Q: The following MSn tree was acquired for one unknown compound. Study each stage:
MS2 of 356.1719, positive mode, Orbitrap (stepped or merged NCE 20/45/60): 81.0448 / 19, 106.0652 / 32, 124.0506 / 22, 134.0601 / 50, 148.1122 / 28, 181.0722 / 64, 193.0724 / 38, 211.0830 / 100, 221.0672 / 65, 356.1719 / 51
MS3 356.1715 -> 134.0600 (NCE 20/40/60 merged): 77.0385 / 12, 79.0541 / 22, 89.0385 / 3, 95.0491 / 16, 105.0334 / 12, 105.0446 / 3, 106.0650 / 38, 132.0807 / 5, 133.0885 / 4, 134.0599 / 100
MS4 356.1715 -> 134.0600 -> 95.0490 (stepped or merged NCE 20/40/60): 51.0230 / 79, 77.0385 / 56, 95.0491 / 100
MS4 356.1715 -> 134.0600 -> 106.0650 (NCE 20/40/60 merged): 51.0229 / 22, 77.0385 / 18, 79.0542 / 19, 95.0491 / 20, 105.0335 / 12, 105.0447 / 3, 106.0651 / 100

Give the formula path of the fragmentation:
C18H22N5O3+ -(C10H14N4O2)-> C8H8NO+ -(C2HN)-> C6H7O+
C18H22N5O3+ -(C10H14N4O2)-> C8H8NO+ -(CO)-> C7H8N+
Adduct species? [M+H]+
Composition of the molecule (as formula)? C18H21N5O3
Report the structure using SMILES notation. CC(C)c1ccc(NC(=O)Cn2cnc3c2c(=O)n(C)c(=O)n3C)cc1
Which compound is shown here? 7H-Purine-7-acetamide, 1,2,3,6-tetrahydro-1,3-dimethyl-N-[4-(1-methylethyl)phenyl]-2,6-dioxo-
